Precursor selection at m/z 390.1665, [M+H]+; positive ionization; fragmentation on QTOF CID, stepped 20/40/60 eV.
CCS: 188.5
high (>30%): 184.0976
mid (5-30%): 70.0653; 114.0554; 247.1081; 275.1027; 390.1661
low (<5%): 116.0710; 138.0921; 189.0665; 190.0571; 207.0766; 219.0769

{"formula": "C19H23N3O6", "groups": "carboxylic acid, amide, methoxy, benzene ring, pyrrolidine, pyrimidine", "smiles": "C1CC(C(=O)O)N(C(=O)CCCn2cnc3cc(OC)c(OC)cc3c2=O)C1"}
